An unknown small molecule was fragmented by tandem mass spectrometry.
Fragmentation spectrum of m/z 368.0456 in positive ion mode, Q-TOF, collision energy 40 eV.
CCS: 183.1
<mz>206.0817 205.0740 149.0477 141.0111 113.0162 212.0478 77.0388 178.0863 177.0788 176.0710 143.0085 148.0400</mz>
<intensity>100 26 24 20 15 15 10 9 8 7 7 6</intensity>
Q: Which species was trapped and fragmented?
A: [M+H]+
Q: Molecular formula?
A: C17H15Cl2NO4
Q: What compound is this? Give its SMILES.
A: O(CC(=O)Nc1cc2c(cc1Cl)OCCCO2)c1ccccc1Cl
